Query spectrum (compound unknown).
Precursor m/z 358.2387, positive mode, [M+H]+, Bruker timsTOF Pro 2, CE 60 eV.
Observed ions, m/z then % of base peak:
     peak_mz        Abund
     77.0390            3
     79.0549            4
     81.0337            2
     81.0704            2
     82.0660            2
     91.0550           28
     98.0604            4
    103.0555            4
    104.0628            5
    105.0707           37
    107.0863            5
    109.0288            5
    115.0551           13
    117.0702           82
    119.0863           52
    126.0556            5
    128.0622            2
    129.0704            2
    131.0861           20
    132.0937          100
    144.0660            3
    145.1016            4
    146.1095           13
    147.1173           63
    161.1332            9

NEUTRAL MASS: 357.2304
PRECURSOR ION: C22H32NO3+
FRAGMENTS: 147.1173 C11H15+, 132.0937 C10H12+, 119.0863 C9H11+, 117.0702 C9H9+, 91.0550 C7H7+
DIAGNOSTIC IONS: 91.0550 = benzyl/tropylium
FORMULA: C22H31NO3
RDBE: 8
GROUPS: lactone; amide; benzene ring; pyrrolidine
SMILES: CC(C)(C)c1ccc(CC2(C)CCCN2C(=O)CC2COC(=O)C2)cc1
